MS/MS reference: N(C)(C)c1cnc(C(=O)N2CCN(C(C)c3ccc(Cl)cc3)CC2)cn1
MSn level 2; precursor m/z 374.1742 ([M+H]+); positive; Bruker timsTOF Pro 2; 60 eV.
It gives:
high (over 30%): 95.061 [C5H7N2+]; 103.055 [C8H7+]; 139.032 [C8H8Cl+] | mid (5 to 30%): 77.039 [C6H5+]; 80.037 [C4H4N2+]; 122.072 [C6H8N3+]; 150.067 | low (up to 5%): 102.047 [C8H6+]
